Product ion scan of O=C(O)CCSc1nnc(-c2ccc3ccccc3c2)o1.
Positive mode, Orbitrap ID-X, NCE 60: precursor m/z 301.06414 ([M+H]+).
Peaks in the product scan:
{"peak_list": [[55.01771, 100, "C3H3O+"], [58.99485, 38, "C2H3S+"], [102.00065, 29], [145.06467, 31], [153.05719, 55], [154.06499, 45], [155.04874, 38], [155.06062, 37]]}
